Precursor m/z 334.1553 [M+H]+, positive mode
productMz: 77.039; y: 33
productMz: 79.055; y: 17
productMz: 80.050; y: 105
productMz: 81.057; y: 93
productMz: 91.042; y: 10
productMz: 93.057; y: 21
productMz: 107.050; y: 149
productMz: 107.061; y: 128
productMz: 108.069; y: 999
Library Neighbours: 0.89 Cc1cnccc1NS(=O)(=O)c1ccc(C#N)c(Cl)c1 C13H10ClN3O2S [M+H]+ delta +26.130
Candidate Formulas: C20H19N3O2 (+0.9 ppm), C13H24N3O5P (+8.0 ppm), C11H22F3N3O5 (-9.4 ppm); 47 CHNOPSFCl formulas within 10 ppm
Formula: C20H19N3O2
Precursor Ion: C20H20N3O2+
Diagnostic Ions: 77.039 = phenyl
Groups: amide; phenol; aniline nitrogen; benzene ring; pyridine
Smiles: c1cc(NC(=O)Cc2cccc(O)c2)ccc1NCc1ccccn1
Instrument: Bruker timsTOF Pro 2
Collision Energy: 60 eV
Ccs: 192.1
